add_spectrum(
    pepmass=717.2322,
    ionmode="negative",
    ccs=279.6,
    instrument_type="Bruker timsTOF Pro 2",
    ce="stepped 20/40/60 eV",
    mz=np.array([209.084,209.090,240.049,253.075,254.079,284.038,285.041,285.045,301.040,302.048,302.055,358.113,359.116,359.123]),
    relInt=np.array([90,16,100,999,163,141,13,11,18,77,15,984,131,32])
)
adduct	[2M-H]-
formula	C19H21NO4S
fragments	358.113 C19H20NO4S-, 302.048 C15H12NO4S-, 284.038 C15H10NO3S-, 240.049 C14H10NOS-
groups	carboxylic acid, amide, benzene ring
smiles	CC(C)(C)S(=O)Cc1cccc(NC(=O)c2ccc(C(=O)O)cc2)c1
name	4-({3-[(2-methylpropane-2-sulfinyl)methyl]phenyl}carbamoyl)benzoic acid
